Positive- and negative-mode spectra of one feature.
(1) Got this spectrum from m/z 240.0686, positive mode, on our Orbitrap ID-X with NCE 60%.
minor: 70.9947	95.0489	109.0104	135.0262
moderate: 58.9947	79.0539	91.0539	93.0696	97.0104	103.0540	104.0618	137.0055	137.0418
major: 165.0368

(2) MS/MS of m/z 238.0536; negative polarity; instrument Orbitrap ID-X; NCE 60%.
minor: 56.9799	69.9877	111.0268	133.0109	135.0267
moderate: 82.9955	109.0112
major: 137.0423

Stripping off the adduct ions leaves 239.0613 from 240.0686 as [M+H]+, 239.0609 from 238.0536 as [M-H]-.
formula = C11H13NO3S
fragments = from the [M-H]- precursor, 137.0423 C8H9S-, 111.0268 C6H7S-, 109.0112 C6H5S-, 82.9955 C4H3S-
smiles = O=C(O)CNC(=O)c1cc2c(s1)CCCC2
